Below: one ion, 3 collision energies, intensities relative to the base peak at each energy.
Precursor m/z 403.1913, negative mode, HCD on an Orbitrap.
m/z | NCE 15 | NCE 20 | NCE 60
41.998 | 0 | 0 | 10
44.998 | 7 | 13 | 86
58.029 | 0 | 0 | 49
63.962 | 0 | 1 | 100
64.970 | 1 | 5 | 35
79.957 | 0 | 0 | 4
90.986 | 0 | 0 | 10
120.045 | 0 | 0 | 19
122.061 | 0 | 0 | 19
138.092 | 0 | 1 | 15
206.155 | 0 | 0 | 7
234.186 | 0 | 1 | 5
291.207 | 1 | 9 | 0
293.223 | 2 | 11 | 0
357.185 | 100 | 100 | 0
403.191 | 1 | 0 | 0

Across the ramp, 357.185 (C17H29N2O4S-) is the base peak at the low end and 63.962 (O2S-) at the high end.
ADDUCT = [M+HCOO]-
FRAGMENTS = 357.185 C17H29N2O4S-; 293.223 C17H29N2O2-; 138.092 C8H12NO-; 122.061 C7H8NO-; 120.045 C7H6NO-; 64.970 HO2S-; 63.962 O2S-; 58.029 C2H4NO-
FORMULA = C17H30N2O4S
SMILES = CC(=O)N1CC2(C1)C(C(=O)NC(C)(C)CC(C)(C)C)CCS2(=O)=O
